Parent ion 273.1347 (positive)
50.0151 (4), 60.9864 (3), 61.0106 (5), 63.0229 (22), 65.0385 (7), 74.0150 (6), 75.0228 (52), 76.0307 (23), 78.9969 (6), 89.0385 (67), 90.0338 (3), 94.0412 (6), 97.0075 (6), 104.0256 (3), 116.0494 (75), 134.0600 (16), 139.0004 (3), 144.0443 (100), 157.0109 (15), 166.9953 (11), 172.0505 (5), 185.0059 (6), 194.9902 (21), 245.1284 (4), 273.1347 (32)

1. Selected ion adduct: [M+H]+
2. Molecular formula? C14H16N4O2
3. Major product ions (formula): 144.0443 C9H6NO+, 116.0494 C8H6N+, 89.0385 C7H5+, 76.0307 C6H4+, 75.0228 C6H3+
4. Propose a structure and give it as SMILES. COC1CCN(C(=O)c2cccc(-n3ccnn3)c2)C1
5. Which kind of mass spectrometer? Orbitrap ID-X, MSn scans merged into one pseudo-MS2
6. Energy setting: stepped or merged NCE 20/30/40/60
